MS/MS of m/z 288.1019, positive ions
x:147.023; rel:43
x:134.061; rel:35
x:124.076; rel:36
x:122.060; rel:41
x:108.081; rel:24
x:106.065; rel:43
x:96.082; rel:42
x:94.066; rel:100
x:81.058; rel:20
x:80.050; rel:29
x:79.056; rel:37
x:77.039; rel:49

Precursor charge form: [M+H]+. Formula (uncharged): C11H17N3O4S. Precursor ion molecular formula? C11H18N3O4S+. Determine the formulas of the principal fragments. 147.023 C4H7N2O2S+; 124.076 C7H10NO+; 122.060 C7H8NO+; 106.065 C7H8N+; 96.082 C6H10N+; 94.066 C6H8N+; 79.056 C6H7+; 77.039 C6H5+. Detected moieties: carboxylic acid, nitrile, sulfonamide, pyrrolidine. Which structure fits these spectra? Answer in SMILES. CC1C2CN(S(=O)(=O)N(C)CCC#N)C1(C(=O)O)C2. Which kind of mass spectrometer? Bruker timsTOF Pro 2. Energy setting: 40 eV. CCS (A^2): 152.4.
